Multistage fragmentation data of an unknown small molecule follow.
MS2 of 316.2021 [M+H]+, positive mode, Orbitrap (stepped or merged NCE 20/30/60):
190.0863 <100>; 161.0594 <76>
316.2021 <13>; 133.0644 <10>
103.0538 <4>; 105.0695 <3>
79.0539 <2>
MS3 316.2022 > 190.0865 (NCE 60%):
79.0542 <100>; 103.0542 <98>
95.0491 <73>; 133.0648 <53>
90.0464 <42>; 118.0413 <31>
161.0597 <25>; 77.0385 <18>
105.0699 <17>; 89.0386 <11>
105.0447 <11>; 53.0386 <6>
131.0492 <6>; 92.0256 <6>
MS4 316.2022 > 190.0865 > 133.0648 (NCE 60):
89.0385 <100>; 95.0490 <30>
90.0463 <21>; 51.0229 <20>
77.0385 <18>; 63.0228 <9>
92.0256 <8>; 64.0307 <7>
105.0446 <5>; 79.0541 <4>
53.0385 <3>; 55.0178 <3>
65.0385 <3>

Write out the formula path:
C18H26N3O2+ -(C7H14N2)-> C11H12NO2+ -(C2H3NO)-> C9H9O+
1. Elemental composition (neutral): C18H25N3O2
2. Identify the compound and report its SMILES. C1CC2CN(C(=O)c3ccc(OC)c4c3CCNC4)CC2(N)C1
